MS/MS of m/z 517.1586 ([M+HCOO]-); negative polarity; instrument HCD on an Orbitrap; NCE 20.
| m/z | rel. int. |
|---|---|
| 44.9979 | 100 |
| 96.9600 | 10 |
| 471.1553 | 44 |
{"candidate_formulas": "C23H28N4O3S2 (+0.2 ppm), C11H28F3N8O5PS (+2.3 ppm), C23H23ClF2N6O (+3.0 ppm), C12H30F2N6O7S2 (+3.9 ppm), C21H28O12 (+4.9 ppm); 164 CHNOPSFCl formulas within 5 ppm", "formula": "C23H28N4O3S2", "precursor_ion": "C24H29N4O5S2-", "rdbe": "12", "smiles": "Cc1ccc(-n2nc(C)c(S(=O)(=O)N3CCC(C(=O)NCc4cccs4)CC3)c2C)cc1"}
